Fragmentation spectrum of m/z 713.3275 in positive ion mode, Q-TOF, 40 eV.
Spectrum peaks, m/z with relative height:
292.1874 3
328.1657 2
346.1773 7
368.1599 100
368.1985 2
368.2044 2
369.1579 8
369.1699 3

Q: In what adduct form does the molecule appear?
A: [2M+Na]+
Q: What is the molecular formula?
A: C18H23N3O4
Q: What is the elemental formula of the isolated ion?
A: C36H46N6NaO8+
Q: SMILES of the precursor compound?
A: COc1cccc(-c2nc(C(=O)N3CC(OC)CC3CO)c(C)[nH]2)c1
